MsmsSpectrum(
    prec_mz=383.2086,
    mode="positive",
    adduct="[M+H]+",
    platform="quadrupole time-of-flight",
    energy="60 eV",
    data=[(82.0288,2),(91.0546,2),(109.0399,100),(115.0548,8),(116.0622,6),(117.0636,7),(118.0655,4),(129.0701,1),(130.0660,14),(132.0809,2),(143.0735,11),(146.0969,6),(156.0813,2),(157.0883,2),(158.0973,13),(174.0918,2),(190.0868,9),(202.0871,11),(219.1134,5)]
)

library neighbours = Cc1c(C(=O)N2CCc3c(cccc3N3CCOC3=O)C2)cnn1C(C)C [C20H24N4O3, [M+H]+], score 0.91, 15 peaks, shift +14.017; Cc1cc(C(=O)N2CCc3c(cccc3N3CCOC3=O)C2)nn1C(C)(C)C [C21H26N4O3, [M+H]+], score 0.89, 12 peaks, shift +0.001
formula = C21H26N4O3
fragments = 202.0871 C12H12NO2+, 190.0868 C11H12NO2+, 158.0973 C11H12N+, 143.0735 C10H9N+, 130.0660 C9H8N+, 116.0622 C9H8+, 115.0548 C9H7+, 109.0399 C5H5N2O+
diagnostic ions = 91.0546 = benzyl/tropylium
name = 3-[2-(1-tert-butyl-5-methyl-1H-pyrazole-4-carbonyl)-1,2,3,4-tetrahydroisoquinolin-5-yl]-1,3-oxazolidin-2-one
smiles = c1(N2CCOC2=O)cccc2c1CCN(C(=O)c1cnn(C(C)(C)C)c1C)C2
